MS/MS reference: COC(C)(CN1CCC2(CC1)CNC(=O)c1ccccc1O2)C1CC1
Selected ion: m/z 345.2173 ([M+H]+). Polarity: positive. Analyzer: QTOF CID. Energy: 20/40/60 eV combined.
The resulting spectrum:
+++, above 30% of base peak: m/z 313.192 [C19H25N2O2+]
++, 5-30%: m/z 94.065 [C6H8N+] 96.081 [C6H10N+] 121.029 [C7H5O2+] 135.105 [C9H13N+] 345.218 [C20H29N2O3+]
+, below 5%: m/z 79.054 [C6H7+] 82.066 [C5H8N+] 108.081 [C7H10N+] 122.097 [C8H12N+] 136.112 [C9H14N+] 176.144 [C12H18N+] 193.170 [C12H21N2+] 200.071 [C12H10NO2+] 219.150 [C13H19N2O+] 245.129 [C14H17N2O2+]
Ion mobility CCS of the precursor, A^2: 188.2
